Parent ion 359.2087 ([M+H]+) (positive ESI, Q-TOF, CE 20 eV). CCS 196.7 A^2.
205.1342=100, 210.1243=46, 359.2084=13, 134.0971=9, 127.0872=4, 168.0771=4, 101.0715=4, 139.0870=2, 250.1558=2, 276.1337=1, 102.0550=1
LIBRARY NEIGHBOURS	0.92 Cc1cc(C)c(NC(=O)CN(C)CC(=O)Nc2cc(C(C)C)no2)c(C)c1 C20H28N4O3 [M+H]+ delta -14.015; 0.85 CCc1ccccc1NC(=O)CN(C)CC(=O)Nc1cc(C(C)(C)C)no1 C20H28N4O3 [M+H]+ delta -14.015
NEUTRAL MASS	358.2005
CANDIDATE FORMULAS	C14H29F3N4OS (0.0 ppm), C19H26N4O3 (+2.6 ppm), C15H31FO8 (+3.1 ppm), C14H27ClN8O (+5.0 ppm), C14H32FN2O5P (-5.2 ppm); 43 CHNOPSFCl formulas within 10 ppm
FORMULA	C19H26N4O3
SMILES	Cc1cccc(NC(=O)CN(C)CC(=O)Nc2cc(C(C)C)no2)c1C
